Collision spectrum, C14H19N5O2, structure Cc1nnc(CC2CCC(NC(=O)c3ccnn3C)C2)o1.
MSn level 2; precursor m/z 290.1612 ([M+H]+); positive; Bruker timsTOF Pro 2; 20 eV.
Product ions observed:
{290.162, 100} C14H20N5O2+ | {165.103, 83} C9H13N2O+ | {109.040, 21} C5H5N2O+ | {208.109, 17} C10H14N3O2+ | {126.092, 6} C7H12NO+ | {83.061, 4} C4H7N2+ | {99.056, 4} C4H7N2O+ | {126.067, 4} C5H8N3O+
